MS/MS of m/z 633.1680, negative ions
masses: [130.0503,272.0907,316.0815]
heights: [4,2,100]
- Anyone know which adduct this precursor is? [2M-H]-
- Molecular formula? C14H14F3NO4
- Structure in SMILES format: O=C(O)C1COCCN1C(=O)Cc1cccc(C(F)(F)F)c1
- Instrument: Bruker timsTOF Pro 2
- Collision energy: 20 eV
- CCS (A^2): 235.8
